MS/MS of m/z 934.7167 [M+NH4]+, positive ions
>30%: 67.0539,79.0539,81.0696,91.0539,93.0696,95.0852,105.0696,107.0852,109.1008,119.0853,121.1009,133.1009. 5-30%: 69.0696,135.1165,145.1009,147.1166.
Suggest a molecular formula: C51H96O13. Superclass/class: Prenol lipids / Polyterpenoids. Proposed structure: CC(C)=CCCC(C)(O)CCCC(C)(O)CCCC(C)(O)CCCC(C)(O)CCCC(C)(O)CCCC(C)(O)C(O)CCC(C)=CCCC(C)=CCOC1OC(CO)C(O)C(O)C1O. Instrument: Orbitrap ID-X. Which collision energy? NCE 60.
